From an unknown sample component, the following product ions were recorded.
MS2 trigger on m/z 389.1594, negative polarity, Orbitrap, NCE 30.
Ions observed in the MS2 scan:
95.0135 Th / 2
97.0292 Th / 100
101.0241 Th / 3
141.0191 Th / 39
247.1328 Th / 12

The [M-H]- assignment implies a neutral mass of 389.1594 + 1.0073 = 390.1667 Da.
Searched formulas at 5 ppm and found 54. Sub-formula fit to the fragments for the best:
C15H27N4O6P -0.4 ppm, 100%
C21H26O7 -3.0 ppm, 100%
C19H25F3O5 +3.2 ppm, 100%
Equal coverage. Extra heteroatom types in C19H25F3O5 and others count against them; C21H26O7 stands (-3.0 ppm, RDBE 9).
Interpretation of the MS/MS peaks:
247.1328 C15H19O3-, loss of C6H6O4
141.0191 C6H5O4-, loss of C15H20O3
97.0292 C5H5O2-, loss of C16H20O5
Which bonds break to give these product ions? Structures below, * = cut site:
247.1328 *C1C=C2COC(=O)C2(O)C2(C)CCCC(C)(C)C12
141.0191 *OC(=O)C=CC=CC(=O)O
97.0292 *C=CC=CC(=O)O
In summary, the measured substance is C12(C)CCCC(C)(C)C1C(OC(=O)C=CC=CC(=O)O)C=C1COC(=O)C12O, of composition C21H26O7.
Note: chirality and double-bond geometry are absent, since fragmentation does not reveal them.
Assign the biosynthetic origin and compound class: Terpenoids / Sesquiterpenoids
Which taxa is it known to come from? Aspergillus ustus
